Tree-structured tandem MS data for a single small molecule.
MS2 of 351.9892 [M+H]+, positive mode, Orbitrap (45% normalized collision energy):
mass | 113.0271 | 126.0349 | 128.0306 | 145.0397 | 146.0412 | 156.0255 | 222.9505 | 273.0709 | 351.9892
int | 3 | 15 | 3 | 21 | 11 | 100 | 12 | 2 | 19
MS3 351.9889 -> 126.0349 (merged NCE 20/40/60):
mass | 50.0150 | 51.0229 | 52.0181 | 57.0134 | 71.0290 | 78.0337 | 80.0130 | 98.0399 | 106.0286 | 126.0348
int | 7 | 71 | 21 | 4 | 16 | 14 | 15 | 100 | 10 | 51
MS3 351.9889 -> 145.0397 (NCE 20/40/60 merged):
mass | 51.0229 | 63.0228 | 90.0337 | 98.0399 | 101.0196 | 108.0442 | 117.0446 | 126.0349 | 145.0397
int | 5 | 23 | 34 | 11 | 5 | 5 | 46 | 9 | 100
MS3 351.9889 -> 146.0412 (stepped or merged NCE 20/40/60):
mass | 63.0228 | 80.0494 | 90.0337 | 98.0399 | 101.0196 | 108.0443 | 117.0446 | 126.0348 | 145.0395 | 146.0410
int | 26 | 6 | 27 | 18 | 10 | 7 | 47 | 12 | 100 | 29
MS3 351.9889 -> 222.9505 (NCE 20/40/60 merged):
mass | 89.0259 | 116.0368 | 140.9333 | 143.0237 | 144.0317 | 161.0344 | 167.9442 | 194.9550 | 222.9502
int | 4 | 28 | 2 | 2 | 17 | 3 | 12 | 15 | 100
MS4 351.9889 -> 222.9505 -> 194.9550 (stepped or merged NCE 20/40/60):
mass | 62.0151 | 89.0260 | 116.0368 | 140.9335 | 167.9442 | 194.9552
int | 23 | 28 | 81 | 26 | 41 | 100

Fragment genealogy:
C14H9BrF2N3O+ -(C6H4BrF2N)-> C8H5N2O+
C14H9BrF2N3O+ -(C6H5F2N)-> C8H4BrN2O+ -(CO)-> C7H4BrN2+
formula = C14H8BrF2N3O
smiles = Nc1ccc(F)c(C(=O)c2c[nH]c3ncc(Br)cc23)c1F
